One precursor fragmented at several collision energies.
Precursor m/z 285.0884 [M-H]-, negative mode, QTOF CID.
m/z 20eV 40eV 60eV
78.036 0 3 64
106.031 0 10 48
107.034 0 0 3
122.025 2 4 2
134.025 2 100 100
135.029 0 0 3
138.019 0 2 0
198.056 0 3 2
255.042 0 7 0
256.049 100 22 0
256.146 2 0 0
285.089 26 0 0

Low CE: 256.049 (C13H8N2O4-) most intense. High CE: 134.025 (C7H4NO2-) most intense.
1. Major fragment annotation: 256.049 C13H8N2O4-, 134.025 C7H4NO2-, 106.031 C6H4NO-, 78.036 C5H4N-
2. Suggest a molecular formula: C15H14N2O4
3. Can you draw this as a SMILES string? CCOc1ccc(NC(=O)c2ccc([N+](=O)[O-])cc2)cc1
